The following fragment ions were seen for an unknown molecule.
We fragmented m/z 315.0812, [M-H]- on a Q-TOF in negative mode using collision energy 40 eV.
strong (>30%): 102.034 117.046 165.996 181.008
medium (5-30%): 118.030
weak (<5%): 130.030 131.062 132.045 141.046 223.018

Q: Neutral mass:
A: 316.0882
Q: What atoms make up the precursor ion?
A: C16H15N2O3S-
Q: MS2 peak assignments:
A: 181.008 C7H5N2O2S-; 165.996 C7H4NO2S-; 102.034 C7H4N-
Q: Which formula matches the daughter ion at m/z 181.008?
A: C7H5N2O2S-
Q: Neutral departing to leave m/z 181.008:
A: C9H10O
Q: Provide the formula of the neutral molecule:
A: C16H16N2O3S
Q: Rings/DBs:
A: 10
Q: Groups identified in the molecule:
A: alcohol, nitrile, sulfonamide, benzene ring
Q: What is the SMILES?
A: N#Cc1cccc(S(=O)(=O)NC(CO)Cc2ccccc2)c1
